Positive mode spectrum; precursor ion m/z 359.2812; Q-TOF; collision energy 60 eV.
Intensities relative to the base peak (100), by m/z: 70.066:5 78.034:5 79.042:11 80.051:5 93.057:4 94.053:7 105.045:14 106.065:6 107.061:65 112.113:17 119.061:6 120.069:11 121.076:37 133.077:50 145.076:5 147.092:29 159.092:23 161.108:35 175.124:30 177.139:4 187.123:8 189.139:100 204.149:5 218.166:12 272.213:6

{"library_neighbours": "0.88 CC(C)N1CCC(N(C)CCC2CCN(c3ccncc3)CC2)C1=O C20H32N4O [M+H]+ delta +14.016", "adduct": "[M+H]+", "neutral_mass": "358.2733", "formula": "C21H34N4O", "groups": "lactam, tertiary amine, pyridine, piperidine", "smiles": "CC(C)N1CCCC(N(C)CCC2CCN(c3ccncc3)CC2)C1=O"}
